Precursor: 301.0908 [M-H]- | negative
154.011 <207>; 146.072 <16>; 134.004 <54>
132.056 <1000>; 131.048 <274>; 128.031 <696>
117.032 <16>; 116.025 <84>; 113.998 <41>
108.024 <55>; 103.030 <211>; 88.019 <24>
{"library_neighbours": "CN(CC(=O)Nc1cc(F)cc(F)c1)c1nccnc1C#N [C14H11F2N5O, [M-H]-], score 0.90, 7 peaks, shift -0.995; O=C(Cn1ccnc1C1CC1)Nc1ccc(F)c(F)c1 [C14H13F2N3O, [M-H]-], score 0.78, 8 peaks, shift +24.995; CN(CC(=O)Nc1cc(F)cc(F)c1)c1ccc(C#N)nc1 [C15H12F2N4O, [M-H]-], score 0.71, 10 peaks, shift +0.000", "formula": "C15H12F2N4O", "groups": "amide, nitrile, benzene ring, pyridine, aryl fluoride", "name": "2-[(3-cyanopyridin-2-yl)(methyl)amino]-N-(3,5-difluorophenyl)acetamide", "smiles": "CN(CC(=O)Nc1cc(F)cc(F)c1)c1ncccc1C#N", "instrument": "Bruker timsTOF Pro 2", "collision_energy": "40 eV", "ccs": "181.1"}
